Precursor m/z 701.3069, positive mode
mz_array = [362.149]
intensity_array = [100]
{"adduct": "[2M+Na]+", "formula": "C19H21N3O3", "instrument": "Bruker timsTOF Pro 2", "collision_energy": "20 eV", "ccs": "266.7"}
